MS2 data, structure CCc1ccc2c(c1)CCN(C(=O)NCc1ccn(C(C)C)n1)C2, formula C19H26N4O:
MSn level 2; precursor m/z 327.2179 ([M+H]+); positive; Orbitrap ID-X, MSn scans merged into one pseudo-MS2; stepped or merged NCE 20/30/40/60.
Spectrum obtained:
moderate [5-30%]	54.0338 [C3H4N+], 91.0542 [C7H7+], 105.0698 [C8H9+], 115.0542 [C9H7+], 117.0699 [C9H9+], 118.0651, 132.0807 [C9H10N+], 133.0886 [C9H11N+], 133.1011 [C10H13+], 142.0651 [C10H8N+], 160.0757 [C10H10NO+], 166.0977 [C8H12N3O+]
major [>30%]	81.0446 [C4H5N2+], 123.0916 [C7H11N2+], 162.1277 [C11H16N+], 188.1070 [C12H14NO+]
